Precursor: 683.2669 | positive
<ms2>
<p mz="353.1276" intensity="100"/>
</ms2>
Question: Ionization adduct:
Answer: [2M+Na]+
Question: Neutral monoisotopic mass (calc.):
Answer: 330.1380
Question: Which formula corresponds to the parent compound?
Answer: C18H19FN2O3
Question: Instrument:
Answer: Bruker timsTOF Pro 2
Question: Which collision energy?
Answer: 40 eV
Question: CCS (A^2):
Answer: 277.0
